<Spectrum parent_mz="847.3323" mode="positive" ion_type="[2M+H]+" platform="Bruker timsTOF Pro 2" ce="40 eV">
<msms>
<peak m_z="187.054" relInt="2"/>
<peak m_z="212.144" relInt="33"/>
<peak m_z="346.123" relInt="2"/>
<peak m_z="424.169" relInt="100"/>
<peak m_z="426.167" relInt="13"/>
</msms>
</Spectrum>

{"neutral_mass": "423.1617", "formula": "C23H25N3O3S", "fragments": "212.144 C15H18N+", "groups": "sulfonamide; urea; benzene ring", "smiles": "NS(=O)(=O)c1cccc(CNC(=O)NCCC(c2ccccc2)c2ccccc2)c1", "name": "1-(3,3-diphenylpropyl)-3-[(3-sulfamoylphenyl)methyl]urea"}
